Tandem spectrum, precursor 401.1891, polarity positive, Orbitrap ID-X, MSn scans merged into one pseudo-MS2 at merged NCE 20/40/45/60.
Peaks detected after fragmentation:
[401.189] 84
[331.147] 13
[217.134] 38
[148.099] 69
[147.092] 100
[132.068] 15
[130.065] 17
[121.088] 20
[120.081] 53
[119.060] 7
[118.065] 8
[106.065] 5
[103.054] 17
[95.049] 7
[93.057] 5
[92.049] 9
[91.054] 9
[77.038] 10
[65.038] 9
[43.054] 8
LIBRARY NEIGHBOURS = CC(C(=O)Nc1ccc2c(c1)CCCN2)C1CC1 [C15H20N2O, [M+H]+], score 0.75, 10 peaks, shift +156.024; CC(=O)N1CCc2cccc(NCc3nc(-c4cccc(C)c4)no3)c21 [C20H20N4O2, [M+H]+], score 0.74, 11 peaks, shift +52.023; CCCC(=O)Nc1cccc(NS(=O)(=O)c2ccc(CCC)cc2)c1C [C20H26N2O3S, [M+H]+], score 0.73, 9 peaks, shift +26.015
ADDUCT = [M+H]+
FORMULA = C22H28N2O3S
FRAGMENTS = 148.099 C9H12N2+, 147.092 C9H11N2+, 120.081 C8H10N+
SMILES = Cc1cc(C)c(S(=O)(=O)Nc2ccc3c(c2)N(C(=O)C(C)C)CCC3)cc1C
